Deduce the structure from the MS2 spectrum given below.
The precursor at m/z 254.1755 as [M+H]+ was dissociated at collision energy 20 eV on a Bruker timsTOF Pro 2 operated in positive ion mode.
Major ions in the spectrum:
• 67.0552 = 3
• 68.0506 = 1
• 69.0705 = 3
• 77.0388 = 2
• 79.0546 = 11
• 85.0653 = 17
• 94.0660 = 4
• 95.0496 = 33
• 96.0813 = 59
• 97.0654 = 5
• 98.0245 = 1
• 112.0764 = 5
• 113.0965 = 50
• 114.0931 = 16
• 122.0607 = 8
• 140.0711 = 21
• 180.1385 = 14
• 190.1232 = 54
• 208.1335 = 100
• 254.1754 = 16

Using [M+H]+, the arithmetic 254.1755 - 1.0073 gives 253.1682 Da for M.
Even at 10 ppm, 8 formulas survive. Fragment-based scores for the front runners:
C7H23N7OS -1.0 ppm, 47%
C14H23NO3 +1.7 ppm, 83%
C8H24N5O2P +5.8 ppm, 59%
C7H20FN7O2 +7.8 ppm, 59%
Scoring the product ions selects C14H23NO3 (mass error +1.7 ppm, RDBE 4).
Top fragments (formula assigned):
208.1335 C12H18NO2+, loss of ethanol (C2H6O)
190.1232 C12H16NO+, loss of C2H8O2
180.1385 C11H18NO+, loss of C3H6O2
140.0711 C7H10NO2+, loss of C7H14O
114.0931 C6H12NO+, loss of C8H12O2
113.0965 C7H13O+, loss of C7H11NO2
96.0813 C6H10N+, loss of C8H14O3
95.0496 C6H7O+, loss of C8H17NO2
85.0653 C5H9O+, loss of C9H15NO2
Fragment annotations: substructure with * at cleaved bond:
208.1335 *C1(C(=O)N2CC(O)C3(CC3)C2)CCCC1
190.1232 *C1CN(C(=O)C2(*)CCCC2)CC12CC2
140.0711 *C(=O)N1CC(O)C2(CC2)C1
114.0931 *N1CC(O)C2(CC2)C1
Spectrum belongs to 5-(1-ethoxycyclopentanecarbonyl)-5-azaspiro[2.4]heptan-7-ol (C14H23NO3); structure given as CCOC1(C(=O)N2CC(O)C3(CC3)C2)CCCC1.
